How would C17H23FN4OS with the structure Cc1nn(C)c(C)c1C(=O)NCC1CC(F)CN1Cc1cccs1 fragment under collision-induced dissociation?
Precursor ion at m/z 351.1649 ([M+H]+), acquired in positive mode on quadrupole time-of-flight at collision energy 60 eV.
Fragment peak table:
137.0716 80 C7H9N2O+
97.0111 100 C5H5S+
79.0543 2
